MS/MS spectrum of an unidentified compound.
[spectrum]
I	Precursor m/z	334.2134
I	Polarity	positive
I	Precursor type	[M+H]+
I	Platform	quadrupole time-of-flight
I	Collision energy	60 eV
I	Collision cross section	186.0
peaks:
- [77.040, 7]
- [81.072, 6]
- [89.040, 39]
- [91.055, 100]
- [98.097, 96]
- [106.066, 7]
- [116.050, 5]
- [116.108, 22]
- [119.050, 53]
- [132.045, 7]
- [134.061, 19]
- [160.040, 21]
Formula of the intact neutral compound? C18H27N3O3. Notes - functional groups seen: amide; urea; benzene ring; morpholine. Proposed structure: CC1CN(C(=O)NCc2cccc(C(=O)NC(C)C)c2)CC(C)O1. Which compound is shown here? 2,6-dimethyl-N-({3-[(propan-2-yl)carbamoyl]phenyl}methyl)morpholine-4-carboxamide.
